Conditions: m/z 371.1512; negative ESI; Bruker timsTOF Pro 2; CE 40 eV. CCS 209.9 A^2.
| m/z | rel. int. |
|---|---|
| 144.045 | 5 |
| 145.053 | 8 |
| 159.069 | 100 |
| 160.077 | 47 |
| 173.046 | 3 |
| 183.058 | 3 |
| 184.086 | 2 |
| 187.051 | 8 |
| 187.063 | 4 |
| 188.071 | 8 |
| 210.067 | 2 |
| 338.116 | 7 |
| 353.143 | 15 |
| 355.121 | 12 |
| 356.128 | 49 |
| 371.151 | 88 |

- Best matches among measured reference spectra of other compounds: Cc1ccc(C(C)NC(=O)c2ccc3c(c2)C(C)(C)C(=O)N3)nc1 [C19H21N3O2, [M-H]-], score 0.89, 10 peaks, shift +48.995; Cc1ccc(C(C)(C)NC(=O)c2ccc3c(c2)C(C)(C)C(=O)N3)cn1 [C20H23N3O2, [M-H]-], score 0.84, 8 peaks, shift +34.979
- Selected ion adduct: [M-H]-
- Possible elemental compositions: C22H20N4O2 (-0.4 ppm), C13H22FN8O2P (-0.7 ppm), C14H24N6O4S (+1.3 ppm), C19H21FN4O3 (-3.5 ppm), C11H20N10O5 (-9.0 ppm); 83 CHNOPSFCl formulas within 10 ppm
- Write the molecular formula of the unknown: C22H20N4O2
- Translate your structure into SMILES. CC1(C)C(=O)Nc2ccc(C(=O)NCc3ncc(-c4ccccc4)cn3)cc21
